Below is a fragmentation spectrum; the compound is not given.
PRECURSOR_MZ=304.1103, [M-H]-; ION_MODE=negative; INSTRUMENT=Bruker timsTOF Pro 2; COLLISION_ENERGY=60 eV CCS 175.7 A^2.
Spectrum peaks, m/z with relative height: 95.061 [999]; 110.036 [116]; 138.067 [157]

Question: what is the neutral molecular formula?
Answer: C15H16FN3O3
Question: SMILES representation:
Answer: OC(=O)C(CNC(=O)c1cnn(CC)c1)c1ccc(F)cc1
Question: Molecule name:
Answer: 3-[(1-ethyl-1H-pyrazol-4-yl)formamido]-2-(4-fluorophenyl)propanoic acid
